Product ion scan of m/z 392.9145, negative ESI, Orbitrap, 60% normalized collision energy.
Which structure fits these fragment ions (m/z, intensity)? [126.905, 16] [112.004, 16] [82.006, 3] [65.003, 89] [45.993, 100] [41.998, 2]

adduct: [M+Cl]-
formula: C11H7IN2O4
fragments: 126.905 I-; 112.004 C4H2NO3-; 65.003 C4HO-; 45.993 NO2-
diagnostic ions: 126.905 = iodide
smiles: c1cc(I)ccc1NC(=O)c1ccc([N+](=O)[O-])o1
